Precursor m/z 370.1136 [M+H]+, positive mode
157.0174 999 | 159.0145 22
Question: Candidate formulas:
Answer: C17H18ClF2N3O2 (+2.1 ppm), C12H18ClF6N3O (+5.6 ppm), C15H20N3O6P (-7.2 ppm); 106 CHNOPSFCl formulas within 10 ppm
Question: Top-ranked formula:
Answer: C17H18ClF2N3O2
Question: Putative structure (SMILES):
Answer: Cc1c(Cl)c(C(=O)NC2CCCC2Oc2cc(F)cc(F)c2)nn1C
Question: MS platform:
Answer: Bruker timsTOF Pro 2
Question: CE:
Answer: 40 eV
Question: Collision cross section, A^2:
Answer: 182.4
